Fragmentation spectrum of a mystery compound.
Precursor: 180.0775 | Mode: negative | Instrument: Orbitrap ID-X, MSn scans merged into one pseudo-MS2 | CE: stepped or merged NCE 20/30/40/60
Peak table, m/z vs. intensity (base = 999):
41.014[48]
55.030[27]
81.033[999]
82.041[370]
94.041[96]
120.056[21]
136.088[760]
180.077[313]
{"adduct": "[M-H]-", "formula": "C8H11N3O2", "smiles": "O=C(O)C1CCc2nncn2CC1"}
